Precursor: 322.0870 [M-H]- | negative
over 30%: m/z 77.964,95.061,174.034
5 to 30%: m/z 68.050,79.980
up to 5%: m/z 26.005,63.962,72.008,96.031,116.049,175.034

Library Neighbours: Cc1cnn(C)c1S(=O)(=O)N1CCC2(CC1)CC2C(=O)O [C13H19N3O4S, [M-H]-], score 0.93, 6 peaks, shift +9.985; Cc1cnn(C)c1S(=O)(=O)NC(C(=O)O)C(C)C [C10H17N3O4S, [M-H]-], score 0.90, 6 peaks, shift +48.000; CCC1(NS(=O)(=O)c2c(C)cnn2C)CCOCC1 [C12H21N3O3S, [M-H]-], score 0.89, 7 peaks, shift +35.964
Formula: C14H17N3O4S
Fragments: 174.034 C5H8N3O2S-; 95.061 C5H7N2-; 77.964 NO2S-
Name: (2R)-2-(1,4-dimethyl-1H-pyrazole-5-sulfonamido)-3-phenylpropanoic acid
Smiles: Cc1cnn(C)c1S(=O)(=O)NC(Cc1ccccc1)C(=O)O
Instrument: Bruker timsTOF Pro 2
Collision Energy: 60 eV
Ccs: 167.2
